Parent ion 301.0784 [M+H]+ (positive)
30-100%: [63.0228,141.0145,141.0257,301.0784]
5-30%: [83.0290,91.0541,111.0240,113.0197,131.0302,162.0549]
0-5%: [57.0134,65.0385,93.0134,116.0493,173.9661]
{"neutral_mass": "300.0710", "candidate_formulas": "C16H10F2N2O2 (+0.3 ppm), C11H22ClO3PS (-1.5 ppm), C9H10F2N8S (-2.0 ppm), C19H12N2S (-3.3 ppm); 31 CHNOPSFCl formulas within 5 ppm", "formula": "C16H10F2N2O2", "precursor_ion": "C16H11F2N2O2+", "rdbe": "12", "smiles": "O=C(Nc1nc(-c2ccccc2)co1)c1ccc(F)cc1F", "instrument": "Orbitrap ID-X, MSn scans merged into one pseudo-MS2", "collision_energy": "NCE 20/30/40/60 merged"}
